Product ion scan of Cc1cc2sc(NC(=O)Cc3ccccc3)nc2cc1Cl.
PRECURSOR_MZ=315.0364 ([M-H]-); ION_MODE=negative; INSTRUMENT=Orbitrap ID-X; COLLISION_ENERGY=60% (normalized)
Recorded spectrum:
196.9942  100 = C8H6ClN2S-, 169.9835  79 = C7H5ClNS-, 161.0177  18 = C8H5N2S-, 195.9861  3, 134.0072  2 = C7H4NS-.
